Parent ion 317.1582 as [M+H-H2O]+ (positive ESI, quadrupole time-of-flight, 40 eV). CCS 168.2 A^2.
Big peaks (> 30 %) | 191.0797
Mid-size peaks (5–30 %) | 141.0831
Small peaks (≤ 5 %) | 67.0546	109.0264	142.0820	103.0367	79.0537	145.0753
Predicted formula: C14H21F3N4O2. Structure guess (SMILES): Cn1nc(C)c(C(NC(=O)NCC2(CO)CC2)C(F)(F)F)c1C.
